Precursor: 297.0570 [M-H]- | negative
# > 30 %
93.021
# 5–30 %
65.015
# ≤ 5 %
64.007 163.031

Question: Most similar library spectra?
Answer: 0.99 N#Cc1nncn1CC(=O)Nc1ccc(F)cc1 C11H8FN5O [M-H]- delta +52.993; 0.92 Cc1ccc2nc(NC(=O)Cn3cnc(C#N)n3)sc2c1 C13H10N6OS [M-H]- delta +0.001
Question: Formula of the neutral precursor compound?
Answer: C13H10N6OS
Question: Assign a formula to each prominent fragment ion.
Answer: 93.021 C3HN4-, 65.015 C3HN2-
Question: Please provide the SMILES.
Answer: Cc1cccc2sc(NC(=O)Cn3cnc(C#N)n3)nc12
Question: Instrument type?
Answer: Bruker timsTOF Pro 2
Question: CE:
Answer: 60 eV
Question: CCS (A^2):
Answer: 167.7
